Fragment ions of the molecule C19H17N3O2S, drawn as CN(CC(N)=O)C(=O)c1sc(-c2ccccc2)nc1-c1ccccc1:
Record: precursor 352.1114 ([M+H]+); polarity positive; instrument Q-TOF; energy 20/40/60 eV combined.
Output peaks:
133.011:100 264.048:70 352.113:69 89.039:26 236.053:14 135.013:8 238.069:7 266.045:5 91.055:5 335.086:2
CCS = 183.1
